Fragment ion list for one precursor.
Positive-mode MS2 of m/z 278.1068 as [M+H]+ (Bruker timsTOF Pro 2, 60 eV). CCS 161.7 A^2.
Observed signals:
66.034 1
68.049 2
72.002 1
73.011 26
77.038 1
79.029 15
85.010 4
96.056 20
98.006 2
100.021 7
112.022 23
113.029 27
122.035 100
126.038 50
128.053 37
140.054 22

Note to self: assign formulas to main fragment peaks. 140.054 C7H10NS+, 128.053 C6H10NS+, 126.038 C6H8NS+, 122.035 C5H4N3O+, 113.029 C5H7NS+, 112.022 C5H6NS+, 96.056 C4H6N3+, 79.029 C4H3N2+. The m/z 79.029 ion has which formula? C4H3N2+. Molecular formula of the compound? C12H15N5OS. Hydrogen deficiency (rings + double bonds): 8. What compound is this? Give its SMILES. Cc1cnc(C(C)CNC(=O)Nc2cccnn2)s1.
